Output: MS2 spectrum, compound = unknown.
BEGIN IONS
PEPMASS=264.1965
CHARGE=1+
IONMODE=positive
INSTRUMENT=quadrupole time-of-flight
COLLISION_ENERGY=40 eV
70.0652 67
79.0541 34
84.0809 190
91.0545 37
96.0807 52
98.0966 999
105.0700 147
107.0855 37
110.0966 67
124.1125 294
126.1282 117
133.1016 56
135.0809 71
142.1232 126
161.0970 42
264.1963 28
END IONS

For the [M+H]+ case the neutral comes to 264.1965 - 1.0073 = 263.1892 Da.
Mass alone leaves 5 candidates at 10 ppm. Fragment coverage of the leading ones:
C9H25N7S 0.0 ppm, 76%
C13H26FNO3 -1.7 ppm, 64%
C16H25NO2 +2.6 ppm, 100%
C11H26ClN5 +5.9 ppm, 64%
C9H22FN7O +8.5 ppm, 86%
Record: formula C16H25NO2; mass accuracy +2.6 ppm; RDBE 5; chosen by fragment support.
Reading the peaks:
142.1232 C8H16NO+, loss of C8H10O
135.0809 C9H11O+, loss of C7H15NO
126.1282 C8H16N+, loss of C8H10O2
124.1125 C8H14N+, loss of C8H12O2
105.0700 C8H9+, loss of C8H17NO2
98.0966 C6H12N+, loss of C10H14O2
84.0809 C5H10N+, loss of C11H16O2; tetrahydropyridinium (piperidine type)
Candidate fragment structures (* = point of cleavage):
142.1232 *CC(O)CN1CCCCC1
135.0809 *COc1ccc(C)c(C)c1
126.1282 *CC(*)CN1CCCCC1
124.1125 *CC(*)CN1CCCCC1
So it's c1c(OCC(O)CN2CCCCC2)ccc(C)c1C, which fits C16H25NO2.
